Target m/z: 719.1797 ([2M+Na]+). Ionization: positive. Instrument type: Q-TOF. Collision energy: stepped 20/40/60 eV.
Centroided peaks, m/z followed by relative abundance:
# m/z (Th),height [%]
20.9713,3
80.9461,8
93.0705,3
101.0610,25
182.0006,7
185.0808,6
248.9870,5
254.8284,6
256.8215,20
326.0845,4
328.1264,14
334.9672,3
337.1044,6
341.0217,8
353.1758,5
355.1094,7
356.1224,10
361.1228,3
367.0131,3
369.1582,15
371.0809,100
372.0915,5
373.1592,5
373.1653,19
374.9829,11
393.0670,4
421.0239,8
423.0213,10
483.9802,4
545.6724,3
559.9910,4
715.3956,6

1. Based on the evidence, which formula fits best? C17H17FN2O3S
2. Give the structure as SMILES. CCN(Cc1cccc(F)c1)S(=O)(=O)Cc1noc2ccccc12
